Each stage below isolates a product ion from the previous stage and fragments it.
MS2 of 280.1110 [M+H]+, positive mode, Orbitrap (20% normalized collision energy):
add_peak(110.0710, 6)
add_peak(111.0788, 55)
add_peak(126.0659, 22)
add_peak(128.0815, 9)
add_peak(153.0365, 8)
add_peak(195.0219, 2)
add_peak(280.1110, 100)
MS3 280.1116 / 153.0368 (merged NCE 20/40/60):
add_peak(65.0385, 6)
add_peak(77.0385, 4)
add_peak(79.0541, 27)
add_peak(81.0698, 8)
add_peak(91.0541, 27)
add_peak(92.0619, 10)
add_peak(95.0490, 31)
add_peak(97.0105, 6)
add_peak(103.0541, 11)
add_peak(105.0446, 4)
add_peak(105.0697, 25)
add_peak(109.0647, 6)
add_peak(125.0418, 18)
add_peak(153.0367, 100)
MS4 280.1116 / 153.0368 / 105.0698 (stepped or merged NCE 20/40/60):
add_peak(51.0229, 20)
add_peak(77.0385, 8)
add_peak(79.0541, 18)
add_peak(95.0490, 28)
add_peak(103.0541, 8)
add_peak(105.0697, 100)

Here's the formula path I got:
C13H18N3O2S+, minus C5H9N3O gives C8H9OS+, minus OS gives C8H9+
- Chemical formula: C13H17N3O2S
- Structure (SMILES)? Cc1ccc(S(=O)(=O)Cc2nnc(C)n2C)cc1C
- Name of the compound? 3-[(3,4-dimethylbenzenesulfonyl)methyl]-4,5-dimethyl-4H-1,2,4-triazole
